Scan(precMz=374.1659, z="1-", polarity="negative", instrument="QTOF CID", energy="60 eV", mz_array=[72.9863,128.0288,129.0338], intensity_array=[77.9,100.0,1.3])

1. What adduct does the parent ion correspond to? [M-H]-
2. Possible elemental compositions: C18H25N5O2S (+0.7 ppm), C14H30FNO7S (+1.3 ppm), C20H23F2N3O2 (-7.1 ppm), C15H26ClF4N3O (+8.3 ppm); 71 CHNOPSFCl formulas within 10 ppm
3. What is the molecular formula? C18H25N5O2S
4. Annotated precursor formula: C18H24N5O2S-
5. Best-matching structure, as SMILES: CCc1nnc(NC(=O)NC2CN(Cc3ccccc3)CCC2CO)s1
